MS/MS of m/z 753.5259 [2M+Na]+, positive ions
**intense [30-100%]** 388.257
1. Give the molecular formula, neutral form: C20H35N3O3
2. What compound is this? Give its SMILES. CCOCC1CCCN(C(=O)C2CCCN(C(=O)NC3CCCC3)C2)C1
3. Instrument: Bruker timsTOF Pro 2
4. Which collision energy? 20/40/60 eV combined
5. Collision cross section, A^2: 274.4
